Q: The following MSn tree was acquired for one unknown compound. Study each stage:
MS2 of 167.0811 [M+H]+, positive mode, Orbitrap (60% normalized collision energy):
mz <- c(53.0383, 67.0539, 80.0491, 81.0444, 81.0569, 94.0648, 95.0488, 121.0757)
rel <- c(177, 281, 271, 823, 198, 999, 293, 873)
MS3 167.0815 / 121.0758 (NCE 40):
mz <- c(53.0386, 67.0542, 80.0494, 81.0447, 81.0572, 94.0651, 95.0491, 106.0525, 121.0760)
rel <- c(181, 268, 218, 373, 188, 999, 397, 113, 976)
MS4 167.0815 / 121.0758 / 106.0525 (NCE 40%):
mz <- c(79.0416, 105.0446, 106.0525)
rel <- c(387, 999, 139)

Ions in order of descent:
C8H11N2O2+, minus CH2O2 gives C7H9N2+, minus CH3 gives C6H6N2+
{"formula": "C8H10N2O2", "smiles": "O=C(O)C1CCc2cn[nH]c2C1", "name": "4,5,6,7-tetrahydro-1H-indazole-6-carboxylic acid"}
